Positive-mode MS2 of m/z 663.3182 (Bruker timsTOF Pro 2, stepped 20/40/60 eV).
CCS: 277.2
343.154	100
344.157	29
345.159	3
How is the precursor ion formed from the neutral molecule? [2M+Na]+
Neutral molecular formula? C19H20N4O
Product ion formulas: 343.154 C19H20N4NaO+
